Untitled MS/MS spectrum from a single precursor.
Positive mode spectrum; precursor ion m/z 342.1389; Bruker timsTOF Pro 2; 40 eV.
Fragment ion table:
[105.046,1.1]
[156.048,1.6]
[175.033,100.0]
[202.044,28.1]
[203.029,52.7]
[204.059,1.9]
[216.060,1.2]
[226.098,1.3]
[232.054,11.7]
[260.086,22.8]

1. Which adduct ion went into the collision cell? [M+H]+
2. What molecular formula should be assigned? C17H19N5OS
3. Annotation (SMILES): Cc1nccn1CCCNC(=O)Cc1csc(-c2ccccn2)n1
